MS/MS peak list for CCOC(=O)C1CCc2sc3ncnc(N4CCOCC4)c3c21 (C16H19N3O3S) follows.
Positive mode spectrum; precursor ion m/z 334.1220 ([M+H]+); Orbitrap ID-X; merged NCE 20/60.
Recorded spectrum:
30-100%: 334.121 [C16H20N3O3S+], 306.091 [C14H16N3O3S+]. 5-30%: 216.059 [C11H10N3S+], 260.085 [C13H14N3OS+], 231.082. 0-5%: 202.108, 230.075 [C12H12N3S+], 204.059 [C10H10N3S+], 262.101 [C13H16N3OS+], 218.075 [C11H12N3S+].
